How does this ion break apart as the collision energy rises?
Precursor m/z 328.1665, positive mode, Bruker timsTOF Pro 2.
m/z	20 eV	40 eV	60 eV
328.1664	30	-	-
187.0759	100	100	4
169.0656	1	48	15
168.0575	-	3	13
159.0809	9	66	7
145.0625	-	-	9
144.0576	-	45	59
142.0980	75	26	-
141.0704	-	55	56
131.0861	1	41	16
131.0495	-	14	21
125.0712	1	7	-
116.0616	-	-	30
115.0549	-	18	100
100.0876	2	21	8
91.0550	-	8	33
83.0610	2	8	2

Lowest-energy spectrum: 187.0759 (C12H11O2+) on top. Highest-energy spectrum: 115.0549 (C9H7+) on top.
1. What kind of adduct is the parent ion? [M+H]+
2. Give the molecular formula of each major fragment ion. 187.0759 C12H11O2+; 169.0656 C12H9O+; 168.0575 C10H6N3+; 159.0809 C11H11O+; 144.0576 C8H6N3+; 142.0980 C6H12N3O+; 141.0704 C11H9+; 131.0861 C10H11+
3. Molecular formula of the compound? C18H21N3O3
4. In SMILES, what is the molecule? Cc1nc(CCN(C)C(=O)C2CC23CCOc2ccccc23)no1
